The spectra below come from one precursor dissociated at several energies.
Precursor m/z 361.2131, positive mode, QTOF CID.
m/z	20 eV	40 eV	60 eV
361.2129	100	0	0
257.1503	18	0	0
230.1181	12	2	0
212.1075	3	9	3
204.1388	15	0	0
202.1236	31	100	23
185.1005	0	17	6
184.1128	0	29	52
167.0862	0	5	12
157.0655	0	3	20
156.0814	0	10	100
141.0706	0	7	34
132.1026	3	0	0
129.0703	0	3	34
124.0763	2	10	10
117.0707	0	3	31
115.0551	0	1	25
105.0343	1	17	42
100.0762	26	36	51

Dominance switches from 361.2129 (C20H29N2O4+) to 156.0814 (C11H10N+) across the collision energy range.
Adduct: [M+H]+
Fragments: 257.1503 C12H21N2O4+, 230.1181 C14H16NO2+, 204.1388 C13H18NO+, 202.1236 C13H16NO+, 184.1128 C13H14N+, 167.0862 C13H11+, 157.0655 C11H9O+, 156.0814 C11H10N+
Formula: C20H28N2O4
Smiles: O=C(NCC1CCC(CO)O1)N1CCCC2OC(c3ccccc3)CC21
